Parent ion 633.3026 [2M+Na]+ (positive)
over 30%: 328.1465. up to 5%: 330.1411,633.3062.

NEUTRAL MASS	305.1562
FORMULA	C16H23N3OS
INSTRUMENT	Bruker timsTOF Pro 2
COLLISION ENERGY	20 eV
CCS	251.6
